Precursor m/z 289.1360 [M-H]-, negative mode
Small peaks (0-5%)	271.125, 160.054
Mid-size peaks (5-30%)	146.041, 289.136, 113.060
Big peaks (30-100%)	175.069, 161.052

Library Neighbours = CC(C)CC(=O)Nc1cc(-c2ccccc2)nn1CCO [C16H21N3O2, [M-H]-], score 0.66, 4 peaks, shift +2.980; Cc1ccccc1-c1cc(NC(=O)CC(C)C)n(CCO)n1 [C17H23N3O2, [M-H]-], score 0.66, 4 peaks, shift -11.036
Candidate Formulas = C16H19FN2O2 (+0.8 ppm), C11H22F4N2S (-2.4 ppm), C19H18N2O (+4.7 ppm); 19 CHNOPSFCl formulas within 10 ppm
Formula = C16H19FN2O2
Fragments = 175.069 C10H8FN2-; 161.052 C9H6FN2-; 146.041 C9H5FN-
Smiles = OC(CNc1ccc2ccc(F)cc2n1)C1CCOCC1
Name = 2-[(7-fluoroquinolin-2-yl)amino]-1-(oxan-4-yl)ethan-1-ol
Instrument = Bruker timsTOF Pro 2
Collision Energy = 40 eV
Ccs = 169.0
